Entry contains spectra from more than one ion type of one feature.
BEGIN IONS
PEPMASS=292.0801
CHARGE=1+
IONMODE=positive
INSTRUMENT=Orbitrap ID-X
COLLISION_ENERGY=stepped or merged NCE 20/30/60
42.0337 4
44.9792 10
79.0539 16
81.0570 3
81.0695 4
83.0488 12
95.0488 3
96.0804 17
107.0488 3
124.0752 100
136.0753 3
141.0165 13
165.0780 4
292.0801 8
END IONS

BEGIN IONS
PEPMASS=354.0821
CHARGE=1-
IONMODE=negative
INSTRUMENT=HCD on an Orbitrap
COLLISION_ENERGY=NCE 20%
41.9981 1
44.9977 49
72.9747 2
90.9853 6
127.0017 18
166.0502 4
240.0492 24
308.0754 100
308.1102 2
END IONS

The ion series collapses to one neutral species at 309.0834 from 292.0801 as [M+H-H2O]+, 309.0839 from 354.0821 as [M+HCOO]-.
Formula	C15H16FNO3S
Fragments	from the [M+H-H2O]+ precursor, 141.0165 C7H6FS+, 124.0752 C7H10NO+, 96.0804 C6H10N+, 83.0488 C5H7O+, 79.0539 C6H7+
Smiles	CC(O)(CNC(=O)CSc1ccc(F)cc1)c1ccco1
